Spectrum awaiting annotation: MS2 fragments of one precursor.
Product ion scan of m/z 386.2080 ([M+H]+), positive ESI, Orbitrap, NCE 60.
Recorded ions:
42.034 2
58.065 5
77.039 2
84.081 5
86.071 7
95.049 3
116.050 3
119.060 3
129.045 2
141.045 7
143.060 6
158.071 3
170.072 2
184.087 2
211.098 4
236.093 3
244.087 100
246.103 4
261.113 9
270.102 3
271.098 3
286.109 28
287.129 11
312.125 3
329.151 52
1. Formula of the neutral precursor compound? C22H23N7
2. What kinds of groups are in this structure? tertiary amine, aniline nitrogen, benzene ring, piperazine, pyrazole, pyrimidine
3. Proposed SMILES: c1ccc(-n2ncc3c(Nc4ccccc4)nc(N4CCN(C)CC4)nc32)cc1
